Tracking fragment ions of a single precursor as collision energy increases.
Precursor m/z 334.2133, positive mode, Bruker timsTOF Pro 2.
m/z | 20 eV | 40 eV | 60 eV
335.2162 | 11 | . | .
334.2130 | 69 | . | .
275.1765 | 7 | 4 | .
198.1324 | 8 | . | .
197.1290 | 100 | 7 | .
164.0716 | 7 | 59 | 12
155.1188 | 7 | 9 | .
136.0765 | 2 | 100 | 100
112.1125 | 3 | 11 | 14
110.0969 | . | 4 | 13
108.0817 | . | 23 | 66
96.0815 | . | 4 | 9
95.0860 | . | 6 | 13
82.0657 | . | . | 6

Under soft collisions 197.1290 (C10H17N2O2+) leads; under hard collisions 136.0765 (C8H10NO+) leads.
{"adduct": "[M+H]+", "fragments": "197.1290 C10H17N2O2+, 164.0716 C9H10NO2+, 136.0765 C8H10NO+, 112.1125 C7H14N+, 110.0969 C7H12N+, 108.0817 C7H10N+, 95.0860 C7H11+", "formula": "C18H27N3O3", "smiles": "C1CN(C(=O)c2oc(CC3CC3)nc2C)CCC1C(C)NC(C)=O", "name": "N-(1-{1-[2-(cyclopropylmethyl)-4-methyl-1,3-oxazole-5-carbonyl]piperidin-4-yl}ethyl)acetamide"}
